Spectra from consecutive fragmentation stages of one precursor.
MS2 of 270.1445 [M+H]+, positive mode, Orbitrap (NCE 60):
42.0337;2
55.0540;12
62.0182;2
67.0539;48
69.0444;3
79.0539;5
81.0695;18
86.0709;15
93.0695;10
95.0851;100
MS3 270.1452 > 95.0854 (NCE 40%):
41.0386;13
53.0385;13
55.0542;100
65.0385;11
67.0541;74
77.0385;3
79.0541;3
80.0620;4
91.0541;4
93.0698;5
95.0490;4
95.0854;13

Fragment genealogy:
C12H20N3O4+ -(C5H9N3O4)-> C7H11+
So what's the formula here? C12H19N3O4
Proposed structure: c1(CCNC(=O)CC2(O)CCCCC2)nc(=O)o[nH]1
